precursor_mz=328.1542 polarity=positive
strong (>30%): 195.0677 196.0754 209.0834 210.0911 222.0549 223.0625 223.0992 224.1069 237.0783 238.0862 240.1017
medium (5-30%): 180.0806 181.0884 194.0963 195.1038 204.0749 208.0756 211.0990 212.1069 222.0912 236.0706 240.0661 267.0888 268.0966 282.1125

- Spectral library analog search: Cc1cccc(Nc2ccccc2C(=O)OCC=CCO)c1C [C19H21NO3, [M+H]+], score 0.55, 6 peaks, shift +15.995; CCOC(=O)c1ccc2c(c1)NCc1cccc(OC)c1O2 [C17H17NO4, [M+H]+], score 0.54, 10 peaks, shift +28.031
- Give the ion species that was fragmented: [M+H]+
- MONOISOTOPIC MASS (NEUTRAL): 327.1471
- Empirical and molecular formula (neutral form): C19H21NO4
- Please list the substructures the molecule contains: ester, alcohol, methoxy, benzene ring, indole
- Proposed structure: c12c(cc(OC)c3ccccc31)c(C(=O)OCC)c(C)n2CCO
- Instrument: Orbitrap ID-X
- Which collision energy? NCE 60
